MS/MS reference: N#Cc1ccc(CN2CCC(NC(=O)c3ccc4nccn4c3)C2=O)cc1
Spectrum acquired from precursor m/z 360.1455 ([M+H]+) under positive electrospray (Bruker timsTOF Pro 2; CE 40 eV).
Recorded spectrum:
strong (>30%): 188.0826
medium (5-30%): 171.0567 173.0594 200.0828 360.1459
weak (<5%): 147.0562 160.0878 161.0715
CCS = 186.3
